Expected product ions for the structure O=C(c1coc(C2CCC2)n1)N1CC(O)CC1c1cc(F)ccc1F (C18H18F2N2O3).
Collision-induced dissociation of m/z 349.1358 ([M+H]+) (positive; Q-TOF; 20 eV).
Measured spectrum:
{"mz": [349.1361, 331.1254, 314.0984, 313.1140, 209.0923, 191.0820, 167.0808, 150.0555],
 "int": [36, 100, 10, 9, 77, 3, 7, 45],
 "ion": ["C18H19F2N2O3+", "C18H17F2N2O2+", "C18H14F2NO2+", "C18H15F2N2O+", "C10H13N2O3+", "C10H11N2O2+", "C8H11N2O2+", "C8H8NO2+"]}
